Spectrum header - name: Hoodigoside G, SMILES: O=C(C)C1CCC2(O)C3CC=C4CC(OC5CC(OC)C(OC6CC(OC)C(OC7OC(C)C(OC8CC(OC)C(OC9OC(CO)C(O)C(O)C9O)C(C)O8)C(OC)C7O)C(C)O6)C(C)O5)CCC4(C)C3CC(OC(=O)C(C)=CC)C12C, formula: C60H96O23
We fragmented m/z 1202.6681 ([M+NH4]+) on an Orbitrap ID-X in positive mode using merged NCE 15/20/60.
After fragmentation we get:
peak_mz|Abundance
95.0490|28.9
97.0646|55.6
113.0596|100.0
145.0859|46.9
225.1128|22.0
275.1132|40.8
295.2061|22.5
313.2169|43.3
